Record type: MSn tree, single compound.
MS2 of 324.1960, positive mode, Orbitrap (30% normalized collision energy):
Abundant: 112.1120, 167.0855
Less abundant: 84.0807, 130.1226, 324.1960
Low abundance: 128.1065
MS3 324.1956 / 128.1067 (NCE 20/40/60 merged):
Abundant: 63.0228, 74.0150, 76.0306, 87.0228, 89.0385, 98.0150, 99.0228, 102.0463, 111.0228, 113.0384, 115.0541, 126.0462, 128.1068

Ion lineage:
C21H26NO2+, minus C14H12O gives C7H14NO+
adduct	[M+H]+
formula	C21H25NO2
class	Diphenylmethanes
smiles	CCN1CCCC(OC(=O)C(c2ccccc2)c2ccccc2)C1
name	piperidolate
